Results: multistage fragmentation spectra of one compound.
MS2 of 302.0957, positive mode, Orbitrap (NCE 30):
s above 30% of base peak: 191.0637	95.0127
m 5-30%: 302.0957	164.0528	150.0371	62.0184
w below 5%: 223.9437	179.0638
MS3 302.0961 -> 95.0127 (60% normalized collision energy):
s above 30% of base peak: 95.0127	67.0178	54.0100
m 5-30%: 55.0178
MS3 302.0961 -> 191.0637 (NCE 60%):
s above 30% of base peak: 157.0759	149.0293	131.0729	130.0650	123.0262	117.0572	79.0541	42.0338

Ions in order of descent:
C15H16N3O2S+ -(C10H13N3S)-> C5H3O2+
C15H16N3O2S+ -(C5H5NO2)-> C10H11N2S+
Question: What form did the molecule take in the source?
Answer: [M+H]+
Question: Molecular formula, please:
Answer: C15H15N3O2S
Question: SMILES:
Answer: Cn1cc(-c2ccc(CCNC(=O)c3ccoc3)s2)cn1
